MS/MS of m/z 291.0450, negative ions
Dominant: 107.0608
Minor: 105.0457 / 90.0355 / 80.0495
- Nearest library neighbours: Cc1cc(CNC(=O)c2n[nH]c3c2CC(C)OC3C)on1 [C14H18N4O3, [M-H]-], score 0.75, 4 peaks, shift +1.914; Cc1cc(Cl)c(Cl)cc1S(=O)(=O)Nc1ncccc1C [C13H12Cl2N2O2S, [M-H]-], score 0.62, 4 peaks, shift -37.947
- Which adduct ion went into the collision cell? [M-H]-
- Suggest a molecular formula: C13H12N2O4S
- Note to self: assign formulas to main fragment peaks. 107.0608 C6H7N2-
- What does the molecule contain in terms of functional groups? carboxylic acid; sulfonamide; benzene ring; pyridine
- SMILES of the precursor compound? Cc1cccnc1NS(=O)(=O)c1cccc(C(=O)O)c1
- Identified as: 3-[(3-methylpyridin-2-yl)sulfamoyl]benzoic acid
- Which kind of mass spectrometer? Bruker timsTOF Pro 2
- Energy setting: 60 eV
